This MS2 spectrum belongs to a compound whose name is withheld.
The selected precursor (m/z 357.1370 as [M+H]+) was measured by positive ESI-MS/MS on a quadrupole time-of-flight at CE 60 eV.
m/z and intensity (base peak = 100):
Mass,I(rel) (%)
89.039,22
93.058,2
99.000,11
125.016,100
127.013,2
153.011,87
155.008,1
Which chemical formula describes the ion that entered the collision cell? C20H22ClN2O2+. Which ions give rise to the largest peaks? 153.011 C8H6ClO+, 125.016 C7H6Cl+, 89.039 C7H5+. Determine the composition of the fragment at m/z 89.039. C7H5+. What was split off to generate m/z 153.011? C12H16N2O. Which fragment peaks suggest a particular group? 125.016 = chlorobenzyl. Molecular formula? C20H21ClN2O2. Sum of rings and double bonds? 11. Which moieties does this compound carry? amide, benzene ring, pyrrolidine, aryl chloride. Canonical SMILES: Cc1ccc(C(=O)N2CCC(C(=O)N(C)c3ccccc3)C2)c(Cl)c1. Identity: 1-(2-chloro-4-methylbenzoyl)-N-methyl-N-phenylpyrrolidine-3-carboxamide.
